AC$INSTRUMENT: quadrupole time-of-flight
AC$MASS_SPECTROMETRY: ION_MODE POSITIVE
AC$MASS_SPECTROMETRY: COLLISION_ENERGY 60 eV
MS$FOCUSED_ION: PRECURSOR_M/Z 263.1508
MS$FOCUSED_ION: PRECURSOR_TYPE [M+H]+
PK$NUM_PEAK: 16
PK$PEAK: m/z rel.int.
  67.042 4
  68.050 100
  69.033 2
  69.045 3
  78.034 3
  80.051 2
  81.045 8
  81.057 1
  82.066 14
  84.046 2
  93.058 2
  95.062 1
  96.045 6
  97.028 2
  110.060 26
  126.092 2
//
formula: C13H18N4O2
smiles: Cc1noc(C)c1CC(=O)NC(C)Cn1cccn1
name: 2-(3,5-dimethyl-1,2-oxazol-4-yl)-N-[1-(1H-pyrazol-1-yl)propan-2-yl]acetamide
